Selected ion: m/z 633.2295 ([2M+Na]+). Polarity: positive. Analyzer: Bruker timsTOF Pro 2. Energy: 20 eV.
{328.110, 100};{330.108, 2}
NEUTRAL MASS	305.1198
FORMULA	C15H19N3O2S
